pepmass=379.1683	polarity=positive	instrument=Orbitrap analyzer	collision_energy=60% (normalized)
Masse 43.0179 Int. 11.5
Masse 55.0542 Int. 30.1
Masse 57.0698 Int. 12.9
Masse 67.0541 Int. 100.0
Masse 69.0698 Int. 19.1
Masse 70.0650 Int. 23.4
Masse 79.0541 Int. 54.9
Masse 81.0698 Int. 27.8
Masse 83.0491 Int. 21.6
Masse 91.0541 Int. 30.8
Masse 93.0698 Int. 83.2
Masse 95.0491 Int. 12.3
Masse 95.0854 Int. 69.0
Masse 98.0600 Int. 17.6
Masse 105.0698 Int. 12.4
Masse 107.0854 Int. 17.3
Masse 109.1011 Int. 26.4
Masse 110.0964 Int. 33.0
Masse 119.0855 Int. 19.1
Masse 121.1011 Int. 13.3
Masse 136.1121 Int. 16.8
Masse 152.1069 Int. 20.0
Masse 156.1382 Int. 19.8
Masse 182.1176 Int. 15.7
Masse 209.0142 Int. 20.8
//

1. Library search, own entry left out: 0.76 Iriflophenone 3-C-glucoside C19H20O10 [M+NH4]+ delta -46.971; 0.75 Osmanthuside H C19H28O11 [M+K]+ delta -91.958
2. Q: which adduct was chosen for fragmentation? [M+H]+
3. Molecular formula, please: C19H26N2O4S
4. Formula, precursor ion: C19H27N2O4S+
5. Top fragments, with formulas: 110.0964 C7H12N+, 95.0854 C7H11+, 93.0698 C7H9+, 91.0541 C7H7+, 81.0698 C6H9+, 79.0541 C6H7+, 67.0541 C5H7+, 55.0542 C4H7+
6. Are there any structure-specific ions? 70.0650 = pyrrolinium (proline/pyrrolidine immonium)
7. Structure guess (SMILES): CSc1cc2c(cc1NC(=O)N1CCC(C3CCOCC3)C1)OCCO2
